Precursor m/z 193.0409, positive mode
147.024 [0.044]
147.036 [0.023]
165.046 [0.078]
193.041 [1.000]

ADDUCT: [M+H]+
NEUTRAL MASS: 192.0335
FORMULA: C9H5FN2O2
FRAGMENTS: 165.046 C8H6FN2O+
SMILES: O=C(O)c1cc2ccc(F)cc2nn1
NAME: 7-fluorocinnoline-3-carboxylic acid
INSTRUMENT: Orbitrap ID-X
COLLISION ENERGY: NCE 20%
